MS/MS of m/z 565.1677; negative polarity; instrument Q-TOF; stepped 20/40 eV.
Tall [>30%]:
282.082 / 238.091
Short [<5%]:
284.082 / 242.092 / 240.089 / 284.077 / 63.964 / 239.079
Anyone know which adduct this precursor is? [2M-H]-. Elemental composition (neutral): C13H17NO4S. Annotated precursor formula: C26H33N2O8S2-. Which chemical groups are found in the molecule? carboxylic acid; sulfonamide; benzene ring; piperidine. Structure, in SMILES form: N1(S(=O)(=O)c2ccccc2)CCCCC1CC(=O)O.
